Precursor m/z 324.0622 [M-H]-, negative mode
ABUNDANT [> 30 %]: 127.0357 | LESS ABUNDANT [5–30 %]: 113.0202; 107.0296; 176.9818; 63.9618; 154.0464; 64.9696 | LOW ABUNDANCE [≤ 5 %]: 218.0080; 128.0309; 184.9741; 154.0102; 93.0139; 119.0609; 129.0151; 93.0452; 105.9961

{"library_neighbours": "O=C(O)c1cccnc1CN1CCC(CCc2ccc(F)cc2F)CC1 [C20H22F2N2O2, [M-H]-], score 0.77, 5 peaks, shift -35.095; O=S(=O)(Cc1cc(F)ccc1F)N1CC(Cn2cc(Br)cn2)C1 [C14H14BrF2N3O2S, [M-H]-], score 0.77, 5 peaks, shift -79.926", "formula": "C14H13F2N3O2S", "precursor_ion": "C14H12F2N3O2S-", "fragments": "113.0202 C6H3F2-; 64.9696 HO2S-; 63.9618 O2S-", "smiles": "O=S(=O)(NC1CN(c2ccccn2)C1)c1cc(F)cc(F)c1", "instrument": "Orbitrap ID-X", "collision_energy": "60% (normalized)"}
